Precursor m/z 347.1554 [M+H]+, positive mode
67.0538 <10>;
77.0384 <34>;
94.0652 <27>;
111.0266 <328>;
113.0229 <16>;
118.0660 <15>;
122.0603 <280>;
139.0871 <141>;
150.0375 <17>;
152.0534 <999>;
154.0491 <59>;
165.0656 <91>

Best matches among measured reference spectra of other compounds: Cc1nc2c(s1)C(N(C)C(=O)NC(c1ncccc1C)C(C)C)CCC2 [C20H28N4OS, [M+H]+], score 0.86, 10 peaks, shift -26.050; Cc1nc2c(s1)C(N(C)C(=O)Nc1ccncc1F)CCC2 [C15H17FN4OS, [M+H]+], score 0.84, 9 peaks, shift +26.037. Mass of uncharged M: 346.1463. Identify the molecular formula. C17H22N4O2S. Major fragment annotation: 165.0656 C8H9N2O2+, 152.0534 C8H10NS+, 139.0871 C7H11N2O+, 122.0603 C7H8NO+, 111.0266 C6H7S+. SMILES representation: c1ccc(OC)nc1CNC(=O)N(C)C1CCCc2nc(C)sc21. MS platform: Bruker timsTOF Pro 2. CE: 40 eV. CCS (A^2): 181.2.
